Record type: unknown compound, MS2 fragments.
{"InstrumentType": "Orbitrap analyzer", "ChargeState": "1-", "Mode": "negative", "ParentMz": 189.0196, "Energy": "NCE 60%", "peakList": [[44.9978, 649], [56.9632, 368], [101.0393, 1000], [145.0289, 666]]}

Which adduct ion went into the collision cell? [M-H]-. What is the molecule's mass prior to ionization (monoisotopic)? 190.0266. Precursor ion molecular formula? C10H5O4-. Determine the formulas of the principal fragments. 145.0289 C9H5O2-, 101.0393 C8H5-, 44.9978 CHO2-. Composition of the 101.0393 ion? C8H5-. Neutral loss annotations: CO2 (carbon dioxide) to 145.0289. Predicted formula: C10H6O4. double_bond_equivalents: 8. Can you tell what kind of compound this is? 1-benzopyrans. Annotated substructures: carboxylic acid, benzene ring. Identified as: chromocarb. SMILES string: c1cccc2c(=O)cc(C(=O)O)oc12.
